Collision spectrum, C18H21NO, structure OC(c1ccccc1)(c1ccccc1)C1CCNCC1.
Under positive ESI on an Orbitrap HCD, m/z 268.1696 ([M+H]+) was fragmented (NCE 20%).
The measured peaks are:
mz,intensity,formula
268.1701,3,C18H22NO+
250.1594,100,C18H20N+
181.1015,4,C14H13+
167.0858,4,C13H11+
143.0857,8,C11H11+
132.0809,17,C9H10N+
91.0542,7,C7H7+
56.0495,6,C3H6N+
